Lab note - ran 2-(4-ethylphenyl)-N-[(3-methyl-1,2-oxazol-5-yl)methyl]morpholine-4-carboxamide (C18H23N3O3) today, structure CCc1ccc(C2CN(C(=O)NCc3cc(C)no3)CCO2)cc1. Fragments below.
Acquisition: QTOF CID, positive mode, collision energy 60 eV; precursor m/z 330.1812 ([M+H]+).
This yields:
[91.055,29]  [105.071,25]  [115.055,12]  [117.064,39]  [118.067,25]  [119.073,29]  [119.086,23]  [129.070,14]  [130.066,56]  [132.081,100]  [144.082,16]  [147.105,21]
